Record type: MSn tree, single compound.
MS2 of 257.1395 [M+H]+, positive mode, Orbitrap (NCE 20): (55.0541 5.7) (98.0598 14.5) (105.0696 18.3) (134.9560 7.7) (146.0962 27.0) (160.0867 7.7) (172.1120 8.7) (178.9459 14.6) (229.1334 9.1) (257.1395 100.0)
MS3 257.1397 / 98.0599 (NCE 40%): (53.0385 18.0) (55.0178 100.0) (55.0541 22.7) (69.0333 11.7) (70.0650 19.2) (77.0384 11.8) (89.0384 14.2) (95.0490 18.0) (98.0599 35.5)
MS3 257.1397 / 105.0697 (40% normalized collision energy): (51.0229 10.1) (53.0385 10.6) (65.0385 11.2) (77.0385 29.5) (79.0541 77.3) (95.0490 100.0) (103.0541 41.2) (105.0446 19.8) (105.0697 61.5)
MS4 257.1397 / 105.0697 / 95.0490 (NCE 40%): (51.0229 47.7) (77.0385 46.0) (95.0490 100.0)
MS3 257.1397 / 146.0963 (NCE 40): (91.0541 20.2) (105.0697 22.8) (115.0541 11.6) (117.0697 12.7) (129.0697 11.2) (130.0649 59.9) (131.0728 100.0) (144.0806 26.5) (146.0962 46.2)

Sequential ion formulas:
C14H17N4O+, minus C9H9N3 gives C5H8NO+
Formula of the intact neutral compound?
C14H16N4O
Write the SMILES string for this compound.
Cc1ccc(-c2cn(CC3CNC(=O)C3)nn2)cc1
